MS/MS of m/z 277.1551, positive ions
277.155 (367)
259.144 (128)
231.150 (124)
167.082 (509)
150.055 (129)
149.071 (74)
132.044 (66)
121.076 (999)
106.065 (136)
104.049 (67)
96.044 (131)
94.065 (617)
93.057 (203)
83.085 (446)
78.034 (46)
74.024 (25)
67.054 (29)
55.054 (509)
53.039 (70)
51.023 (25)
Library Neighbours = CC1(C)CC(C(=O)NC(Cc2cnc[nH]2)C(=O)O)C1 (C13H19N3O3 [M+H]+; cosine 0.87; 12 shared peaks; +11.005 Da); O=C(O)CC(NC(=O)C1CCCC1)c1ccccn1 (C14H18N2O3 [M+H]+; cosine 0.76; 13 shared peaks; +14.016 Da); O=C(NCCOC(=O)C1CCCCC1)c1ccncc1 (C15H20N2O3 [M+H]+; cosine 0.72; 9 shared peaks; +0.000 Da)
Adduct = [M+H]+
Neutral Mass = 276.1474
Formula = C15H20N2O3
Fragments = 167.082 C8H11N2O2+; 121.076 C7H9N2+; 94.065 C6H8N+; 83.085 C6H11+; 55.054 C4H7+
Smiles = C1CCCCC1C(=O)NC(Cc1ccccn1)C(=O)O
Instrument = Orbitrap ID-X, MSn scans merged into one pseudo-MS2
Collision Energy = NCE 20/30/40/60 merged
